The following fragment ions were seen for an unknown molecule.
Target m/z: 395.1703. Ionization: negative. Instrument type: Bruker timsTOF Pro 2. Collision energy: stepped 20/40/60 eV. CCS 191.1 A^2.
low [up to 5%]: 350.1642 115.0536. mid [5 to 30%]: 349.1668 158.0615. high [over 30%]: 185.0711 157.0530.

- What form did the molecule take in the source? [M+HCOO]-
- Neutral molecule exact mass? 350.1743
- Composition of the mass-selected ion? C21H23N4O4-
- Main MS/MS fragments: 349.1668 C20H21N4O2-, 185.0711 C11H9N2O-
- Interpret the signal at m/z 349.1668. C20H21N4O2-
- Which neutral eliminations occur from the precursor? CH2O2 (formic acid from the adduct) to 349.1668
- Proposed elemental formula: C20H22N4O2
- What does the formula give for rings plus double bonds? 12
- Functional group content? amide, nitrile, benzene ring
- SMILES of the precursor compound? N#CC1CCC(CNC(=O)Cn2nc(-c3ccccc3)ccc2=O)CC1
